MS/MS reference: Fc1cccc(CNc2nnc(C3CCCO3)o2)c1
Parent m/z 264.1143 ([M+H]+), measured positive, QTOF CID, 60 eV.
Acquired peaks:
71.0492[0.82] 83.0292[0.49] 89.0380[0.05] 109.0453[1.00]
